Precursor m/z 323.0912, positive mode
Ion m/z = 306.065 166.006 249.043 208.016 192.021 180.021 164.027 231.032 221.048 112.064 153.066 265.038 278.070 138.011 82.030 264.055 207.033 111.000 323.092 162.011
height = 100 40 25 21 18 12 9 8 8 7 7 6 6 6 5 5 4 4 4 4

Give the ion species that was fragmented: [M+H]+. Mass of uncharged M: 322.0833. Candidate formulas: C14H15ClN4O3 (+2.0 ppm), C12H19FN2O3S2 (+5.6 ppm), C8H15F4N4O3P (+6.6 ppm); 84 CHNOPSFCl formulas within 10 ppm. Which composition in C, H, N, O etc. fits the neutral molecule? C14H15ClN4O3. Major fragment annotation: 306.065 C14H13ClN3O3+, 249.043 C12H10ClN2O2+, 166.006 C8H5ClNO+, 153.066 C7H9N2O2+, 112.064 C5H8N2O+. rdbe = 9. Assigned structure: Cn1c(CNc2cc(Cl)ccc2C(N)=O)cc(=O)n(C)c1=O. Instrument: Bruker timsTOF Pro 2. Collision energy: stepped 20/40/60 eV. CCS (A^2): 174.3.
